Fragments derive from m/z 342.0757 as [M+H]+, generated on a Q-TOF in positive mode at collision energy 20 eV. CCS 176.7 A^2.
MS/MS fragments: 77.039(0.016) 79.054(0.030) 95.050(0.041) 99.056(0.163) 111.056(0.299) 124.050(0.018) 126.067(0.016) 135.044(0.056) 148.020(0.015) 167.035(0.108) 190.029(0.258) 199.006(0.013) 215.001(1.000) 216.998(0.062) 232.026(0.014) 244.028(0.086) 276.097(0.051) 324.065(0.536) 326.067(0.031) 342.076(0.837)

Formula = C13H15N3O6S
Rdbe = 8
Smiles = COc1cc(C(=O)O)ccc1S(=O)(=O)NCCc1nc(C)no1
